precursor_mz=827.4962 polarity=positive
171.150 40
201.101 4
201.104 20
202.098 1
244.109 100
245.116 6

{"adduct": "[2M+H]+", "neutral_mass": "413.2427", "formula": "C22H31N5O3", "fragments": "244.109 C13H14N3O2+, 201.101 C12H13N2O+, 171.150 C9H19N2O+", "smiles": "COc1cccc(C(NC(=O)N2CCN(CC3CCCO3)CC2)c2nccn2C)c1", "instrument": "Bruker timsTOF Pro 2", "collision_energy": "60 eV", "ccs": "290.4"}
